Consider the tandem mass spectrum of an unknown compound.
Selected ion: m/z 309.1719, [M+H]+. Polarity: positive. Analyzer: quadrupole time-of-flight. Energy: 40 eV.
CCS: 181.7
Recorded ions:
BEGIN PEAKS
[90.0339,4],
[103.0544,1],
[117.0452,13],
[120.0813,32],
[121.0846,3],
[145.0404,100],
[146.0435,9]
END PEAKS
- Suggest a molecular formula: C18H20N4O
- Please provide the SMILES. CN(C)CCc1ccc(NC(=O)c2cccc3cn[nH]c23)cc1
